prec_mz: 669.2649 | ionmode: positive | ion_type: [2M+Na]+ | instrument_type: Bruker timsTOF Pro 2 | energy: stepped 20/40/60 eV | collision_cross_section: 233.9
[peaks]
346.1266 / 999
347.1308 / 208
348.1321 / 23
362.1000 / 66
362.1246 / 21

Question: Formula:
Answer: C16H21NO6
